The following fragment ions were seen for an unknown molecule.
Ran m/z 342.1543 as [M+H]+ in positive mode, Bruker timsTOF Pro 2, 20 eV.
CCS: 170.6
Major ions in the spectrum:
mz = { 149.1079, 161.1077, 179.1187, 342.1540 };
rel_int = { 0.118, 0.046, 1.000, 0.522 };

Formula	C15H18F3N5O
Smiles	Cn1ccnc1C(Nc1nccc(C(F)(F)F)n1)C1CCOCC1
